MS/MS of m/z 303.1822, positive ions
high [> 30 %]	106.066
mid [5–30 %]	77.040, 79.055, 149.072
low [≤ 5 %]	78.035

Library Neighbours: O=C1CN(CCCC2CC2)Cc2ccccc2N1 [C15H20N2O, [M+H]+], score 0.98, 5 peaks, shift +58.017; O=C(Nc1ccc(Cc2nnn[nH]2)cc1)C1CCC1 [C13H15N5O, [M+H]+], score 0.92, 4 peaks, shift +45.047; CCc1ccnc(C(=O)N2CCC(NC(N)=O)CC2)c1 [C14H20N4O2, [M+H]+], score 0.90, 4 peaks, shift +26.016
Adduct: [M+H]+
Formula: C16H22N4O2
Fragments: 106.066 C7H8N+; 79.055 C6H7+; 77.040 C6H5+
Smiles: C1CC1N1CC(CNC(=O)NCc2cnccc2C)CC1=O
Instrument: Bruker timsTOF Pro 2
Collision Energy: 60 eV
Ccs: 166.8
